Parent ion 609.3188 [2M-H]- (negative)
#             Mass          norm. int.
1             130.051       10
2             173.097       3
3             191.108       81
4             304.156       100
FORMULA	C17H23NO4
FRAGMENTS	304.156 C17H22NO4-, 130.051 C5H8NO3-
GROUPS	carboxylic acid; amide; benzene ring; morpholine
NAME	4-[5-(4-methylphenyl)pentanoyl]morpholine-3-carboxylic acid
SMILES	Cc1ccc(CCCCC(=O)N2CCOCC2C(=O)O)cc1
INSTRUMENT	Bruker timsTOF Pro 2
COLLISION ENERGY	stepped 20/40/60 eV
CCS	243.9
